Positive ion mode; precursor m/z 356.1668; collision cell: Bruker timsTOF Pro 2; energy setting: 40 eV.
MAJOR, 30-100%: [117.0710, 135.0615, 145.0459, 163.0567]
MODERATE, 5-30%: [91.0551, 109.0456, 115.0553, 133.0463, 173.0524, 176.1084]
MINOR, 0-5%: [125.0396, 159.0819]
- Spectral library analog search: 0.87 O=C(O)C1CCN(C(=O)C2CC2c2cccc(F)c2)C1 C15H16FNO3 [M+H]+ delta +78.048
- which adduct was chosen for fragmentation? [M+H]+
- MolecularFormula: C21H22FNO3
- Give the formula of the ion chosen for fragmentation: C21H23FNO3+
- Give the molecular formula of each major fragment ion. 163.0567 C10H8FO+; 145.0459 C10H6F+; 135.0615 C9H8F+; 133.0463 C9H6F+; 109.0456 C7H6F+
- Anyone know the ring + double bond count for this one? 11
- Structural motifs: carboxylic acid; amide; benzene ring; aryl fluoride
- Give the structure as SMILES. O=C(O)CCC(Cc1ccccc1)NC(=O)C1CC1c1cccc(F)c1
